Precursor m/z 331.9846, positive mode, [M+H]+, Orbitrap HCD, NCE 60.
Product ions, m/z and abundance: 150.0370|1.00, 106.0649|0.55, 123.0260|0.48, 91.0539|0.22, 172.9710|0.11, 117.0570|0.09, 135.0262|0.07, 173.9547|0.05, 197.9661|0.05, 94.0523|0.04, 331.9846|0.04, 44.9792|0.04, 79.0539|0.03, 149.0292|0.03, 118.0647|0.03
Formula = C14H10BrN3S
Groups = aniline nitrogen, benzene ring, pyridine, thiazole, aryl bromide
Smiles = Brc1ccc(Nc2nc(-c3ccccc3)cs2)nc1
Name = 5-BROMO-N-(4-PHENYL-1,3-THIAZOL-2-YL)PYRIDIN-2-AMINE
